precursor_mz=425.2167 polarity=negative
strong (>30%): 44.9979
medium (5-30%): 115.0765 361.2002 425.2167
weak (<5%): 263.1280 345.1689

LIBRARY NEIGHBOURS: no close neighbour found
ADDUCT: [M+HCOO]-
CANDIDATE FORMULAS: C20H27F3N4 (-0.7 ppm), C16H33ClN4O4 (-1.4 ppm), C15H33FN6S2 (-1.9 ppm), C21H32O6 (-3.7 ppm); 19 CHNOPSFCl formulas within 5 ppm
FORMULA: C21H32O6
PRECURSOR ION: C22H33O8-
FRAGMENTS: 361.2002 C21H29O5-, 263.1280 C15H19O4-, 115.0765 C6H11O2-, 44.9979 CHO2-
SMILES: CCCCCC(=O)OC1C=C2C(=O)OCC2(O)C2(C)CCC(O)C(C)(C)C12
INSTRUMENT: Orbitrap ID-X
COLLISION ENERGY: 20% (normalized)
